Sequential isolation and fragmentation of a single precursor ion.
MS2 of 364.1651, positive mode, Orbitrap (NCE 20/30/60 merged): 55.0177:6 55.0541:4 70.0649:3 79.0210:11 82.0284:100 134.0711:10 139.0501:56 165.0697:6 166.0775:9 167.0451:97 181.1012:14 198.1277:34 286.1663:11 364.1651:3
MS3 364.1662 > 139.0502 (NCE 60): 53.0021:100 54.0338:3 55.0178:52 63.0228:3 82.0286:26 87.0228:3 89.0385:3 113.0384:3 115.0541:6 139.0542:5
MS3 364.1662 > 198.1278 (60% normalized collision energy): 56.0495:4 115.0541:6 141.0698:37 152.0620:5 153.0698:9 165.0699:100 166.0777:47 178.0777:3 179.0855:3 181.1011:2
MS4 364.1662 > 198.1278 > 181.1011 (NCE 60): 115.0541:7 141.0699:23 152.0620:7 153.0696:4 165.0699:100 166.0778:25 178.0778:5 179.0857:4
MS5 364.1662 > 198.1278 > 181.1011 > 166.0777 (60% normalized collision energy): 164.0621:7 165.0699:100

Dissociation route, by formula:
C21H22N3O3+ -(C15H15NO)-> C6H7N2O2+
C21H22N3O3+ -(C7H6N2O3)-> C14H16N+ -(H3N)-> C14H13+ -(CH3)-> C13H10+
Q: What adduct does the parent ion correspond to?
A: [M+H]+
Q: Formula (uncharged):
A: C21H21N3O3
Q: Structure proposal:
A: Cn1c(=O)ccn(CC(=O)N2CCCC2c2cccc3ccccc23)c1=O
